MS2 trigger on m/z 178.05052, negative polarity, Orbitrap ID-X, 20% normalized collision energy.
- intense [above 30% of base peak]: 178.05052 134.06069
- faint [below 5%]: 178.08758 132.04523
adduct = [M-H]-
candidate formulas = C7H11F2NS (-1.3 ppm), C4H10ClN5O (+2.3 ppm), C9H9NO3 (-2.5 ppm)
formula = C9H9NO3
fragments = 134.06069 C8H8NO-
neutral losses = CO2 (carbon dioxide) to 134.06069
class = Organoheterocyclic compounds > Pyridines and derivatives
smiles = O=C(O)c1cc2c([nH]c1=O)CCC2
